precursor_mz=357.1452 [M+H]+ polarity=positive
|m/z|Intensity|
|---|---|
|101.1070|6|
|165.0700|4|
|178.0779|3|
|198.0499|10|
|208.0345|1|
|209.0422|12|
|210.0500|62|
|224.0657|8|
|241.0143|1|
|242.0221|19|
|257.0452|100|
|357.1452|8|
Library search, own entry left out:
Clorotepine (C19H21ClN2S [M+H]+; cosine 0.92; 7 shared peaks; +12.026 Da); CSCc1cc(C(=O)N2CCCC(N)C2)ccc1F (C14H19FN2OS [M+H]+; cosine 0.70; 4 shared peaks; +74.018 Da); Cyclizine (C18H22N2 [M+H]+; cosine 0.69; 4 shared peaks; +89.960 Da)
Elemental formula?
C20H24N2S2
Interpreted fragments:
257.0452 C15H13S2+, 242.0221 C14H10S2+, 224.0657 C15H12S+, 210.0500 C14H10S+, 209.0422 C14H9S+, 198.0499 C13H10S+, 101.1070 C5H13N2+
To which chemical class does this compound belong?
Dibenzothiepins
Deduced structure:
C1CN(C2Cc3ccccc3Sc3ccc(SC)cc32)CCN1C
MS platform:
Orbitrap ID-X
CE:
NCE 15/20/60 merged
